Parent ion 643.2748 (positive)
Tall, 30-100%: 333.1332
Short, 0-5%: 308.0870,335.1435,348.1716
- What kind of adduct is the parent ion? [2M+Na]+
- What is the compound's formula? C17H18N4O2
- Main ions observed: 333.1332 C17H18N4NaO2+
- DBE: 11
- Instrument: Bruker timsTOF Pro 2
- Energy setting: 20 eV
- Collision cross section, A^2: 245.1
